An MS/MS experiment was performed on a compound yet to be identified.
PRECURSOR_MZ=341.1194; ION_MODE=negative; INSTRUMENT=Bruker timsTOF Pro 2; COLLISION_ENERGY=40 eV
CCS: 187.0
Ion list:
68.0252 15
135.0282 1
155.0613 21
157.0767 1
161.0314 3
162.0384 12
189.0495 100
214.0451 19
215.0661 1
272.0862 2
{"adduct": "[M-H]-", "formula": "C16H18N6OS", "smiles": "Cc1ccccc1-c1cnc(NC(=O)NC(C)Cn2cncn2)s1"}
